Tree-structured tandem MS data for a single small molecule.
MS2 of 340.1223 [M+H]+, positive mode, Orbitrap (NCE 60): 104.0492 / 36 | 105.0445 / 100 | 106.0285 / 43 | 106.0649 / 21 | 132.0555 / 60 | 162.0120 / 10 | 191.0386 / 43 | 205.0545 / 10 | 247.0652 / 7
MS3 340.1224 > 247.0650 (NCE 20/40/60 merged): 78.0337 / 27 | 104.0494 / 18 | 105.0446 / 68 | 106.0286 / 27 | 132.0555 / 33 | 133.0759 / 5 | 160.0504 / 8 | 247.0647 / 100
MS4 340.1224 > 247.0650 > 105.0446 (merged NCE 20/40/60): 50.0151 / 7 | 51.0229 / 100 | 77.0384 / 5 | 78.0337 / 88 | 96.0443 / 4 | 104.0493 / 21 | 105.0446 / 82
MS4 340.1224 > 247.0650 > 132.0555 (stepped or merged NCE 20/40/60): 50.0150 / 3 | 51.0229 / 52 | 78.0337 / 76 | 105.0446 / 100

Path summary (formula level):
C17H18N5OS+ -(C6H7N)-> C11H11N4OS+
formula: C17H17N5OS
smiles: CCn1c(SCC(=O)Nc2ccccc2)nnc1-c1cccnc1
